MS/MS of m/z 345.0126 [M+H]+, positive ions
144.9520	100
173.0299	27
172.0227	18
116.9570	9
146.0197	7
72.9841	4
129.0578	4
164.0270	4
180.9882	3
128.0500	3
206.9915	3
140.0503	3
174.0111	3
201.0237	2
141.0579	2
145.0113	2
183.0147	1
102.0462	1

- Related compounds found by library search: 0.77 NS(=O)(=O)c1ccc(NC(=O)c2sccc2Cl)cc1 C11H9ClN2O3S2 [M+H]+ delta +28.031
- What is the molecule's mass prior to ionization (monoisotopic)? 344.0056
- Which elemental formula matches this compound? C13H13ClN2O3S2
- Annotated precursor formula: C13H14ClN2O3S2+
- Peak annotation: 172.0227 C10H6NS+
- Tentative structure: CN(C)S(=O)(=O)c1ccc(NC(=O)c2cc(Cl)cs2)cc1
- Which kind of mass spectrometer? Bruker timsTOF Pro 2
- CE: 60 eV
- Collision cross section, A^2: 182.5
